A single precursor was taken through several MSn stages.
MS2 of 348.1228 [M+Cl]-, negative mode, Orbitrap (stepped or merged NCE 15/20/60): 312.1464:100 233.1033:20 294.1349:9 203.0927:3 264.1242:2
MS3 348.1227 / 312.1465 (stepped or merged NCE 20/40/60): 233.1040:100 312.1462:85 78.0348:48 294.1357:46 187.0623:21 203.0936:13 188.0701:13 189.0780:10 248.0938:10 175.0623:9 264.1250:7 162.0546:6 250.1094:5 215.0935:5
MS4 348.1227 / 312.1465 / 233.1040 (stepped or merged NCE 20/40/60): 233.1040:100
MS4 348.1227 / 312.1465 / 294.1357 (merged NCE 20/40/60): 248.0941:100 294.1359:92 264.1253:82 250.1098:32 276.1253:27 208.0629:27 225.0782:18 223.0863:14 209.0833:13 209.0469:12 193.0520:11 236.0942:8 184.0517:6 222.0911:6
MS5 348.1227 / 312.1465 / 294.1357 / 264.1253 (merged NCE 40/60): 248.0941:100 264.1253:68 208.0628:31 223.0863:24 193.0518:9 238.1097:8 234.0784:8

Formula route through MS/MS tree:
C16H19ClN5O2-, minus ClH gives C16H18N5O2-, minus C5H5N gives C11H13N4O2-
C16H19ClN5O2-, minus ClH gives C16H18N5O2-, minus H2O gives C16H16N5O-, minus CH2O gives C15H14N5-
1. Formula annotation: C16H19N5O2
2. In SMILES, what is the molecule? Cc1nc(N2CCOCC2)nc(C)c1NC(=O)c1ccncc1
